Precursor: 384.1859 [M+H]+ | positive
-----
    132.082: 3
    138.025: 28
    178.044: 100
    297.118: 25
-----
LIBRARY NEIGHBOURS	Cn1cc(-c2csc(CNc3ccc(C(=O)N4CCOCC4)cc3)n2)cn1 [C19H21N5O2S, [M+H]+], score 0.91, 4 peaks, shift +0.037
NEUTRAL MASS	383.1780
CANDIDATE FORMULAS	C20H25N5OS (+1.7 ppm), C17H31F2NO2S2 (+5.7 ppm), C12H23F6N5O2 (+7.9 ppm), C14H30N3O7P (-9.2 ppm); 66 CHNOPSFCl formulas within 10 ppm
FORMULA	C20H25N5OS
NAME	N-{[4-(1-methyl-1H-pyrazol-4-yl)-1,3-thiazol-2-yl]methyl}-4-[2-(morpholin-4-yl)ethyl]aniline
SMILES	Cn1cc(-c2csc(CNc3ccc(CCN4CCOCC4)cc3)n2)cn1
INSTRUMENT	Bruker timsTOF Pro 2
COLLISION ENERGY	40 eV
CCS	185.6
